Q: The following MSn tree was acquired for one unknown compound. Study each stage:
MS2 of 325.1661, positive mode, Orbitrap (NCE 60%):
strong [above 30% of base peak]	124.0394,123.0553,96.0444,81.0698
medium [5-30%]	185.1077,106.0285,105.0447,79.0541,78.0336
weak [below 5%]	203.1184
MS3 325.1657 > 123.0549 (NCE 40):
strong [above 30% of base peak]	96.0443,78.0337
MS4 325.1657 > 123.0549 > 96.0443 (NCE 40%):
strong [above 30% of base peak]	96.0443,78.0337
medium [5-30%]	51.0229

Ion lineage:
C18H21N4O2+ -(C12H14N2O)-> C6H7N2O+ -(CHN)-> C5H6NO+
What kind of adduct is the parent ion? [M+H]+
Top-ranked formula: C18H20N4O2
2D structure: O=C(NC1CCCCC1NC(=O)c1ccccn1)c1ccccn1
